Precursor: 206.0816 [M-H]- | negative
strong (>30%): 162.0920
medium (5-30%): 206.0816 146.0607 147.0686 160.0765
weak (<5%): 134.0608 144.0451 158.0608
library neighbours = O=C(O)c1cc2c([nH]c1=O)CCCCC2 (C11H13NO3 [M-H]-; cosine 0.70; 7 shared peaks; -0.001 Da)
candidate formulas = C6H14ClN5O (+0.9 ppm), C9H15F2NS (-2.2 ppm), C11H13NO3 (-3.2 ppm); 4 CHNOPSFCl formulas within 5 ppm
formula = C11H13NO3
precursor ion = C11H12NO3-
fragments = 162.0920 C10H12NO-; 160.0765 C10H10NO-; 147.0686 C9H9NO-; 146.0607 C9H8NO-
neutral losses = CO2 (carbon dioxide) to 162.0920, CH2O2 (formic acid (or H2O + CO)) to 160.0765
groups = carboxylic acid, pyridine
smiles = Cn1cc(C(=O)O)c2c(c1=O)CCCC2
instrument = Orbitrap ID-X, MSn scans merged into one pseudo-MS2
collision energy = stepped or merged NCE 20/30/40/60
